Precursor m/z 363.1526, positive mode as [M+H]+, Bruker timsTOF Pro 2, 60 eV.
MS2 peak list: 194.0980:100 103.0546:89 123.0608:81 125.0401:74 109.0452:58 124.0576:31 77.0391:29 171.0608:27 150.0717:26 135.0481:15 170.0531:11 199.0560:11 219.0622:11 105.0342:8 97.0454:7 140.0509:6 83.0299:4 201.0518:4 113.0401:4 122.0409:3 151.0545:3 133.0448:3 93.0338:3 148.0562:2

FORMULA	C19H20F2N2O3
SMILES	O=C(NCc1ccc(O)c(F)c1)C(c1ccccc1F)N1CCOCC1
